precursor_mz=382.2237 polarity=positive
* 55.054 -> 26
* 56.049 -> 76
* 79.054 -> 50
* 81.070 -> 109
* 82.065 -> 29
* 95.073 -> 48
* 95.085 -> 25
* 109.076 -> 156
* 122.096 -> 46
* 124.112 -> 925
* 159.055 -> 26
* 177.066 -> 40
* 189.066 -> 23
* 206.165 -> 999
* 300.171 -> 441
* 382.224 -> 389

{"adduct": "[M+H]+", "candidate_formulas": "C21H27N5O2 (-0.1 ppm), C18H36FNO2S2 (-1.9 ppm), C16H28ClN9 (+2.1 ppm); 18 CHNOPSFCl formulas within 5 ppm", "formula": "C21H27N5O2", "fragments": "300.171 C17H22N3O2+; 206.165 C12H20N3+; 124.112 C8H14N+; 109.076 C6H9N2+; 95.073 C6H9N+; 81.070 C6H9+; 79.054 C6H7+; 56.049 C3H6N+", "rdbe": "11", "groups": "methoxy, tertiary amine, benzene ring, piperidine, pyrazole, pyrimidine", "smiles": "COc1ccc2c(=O)n(CC3CCN(CCn4cc(C)cn4)CC3)cnc2c1", "instrument": "Orbitrap ID-X", "collision_energy": "NCE 20/30/60 merged"}
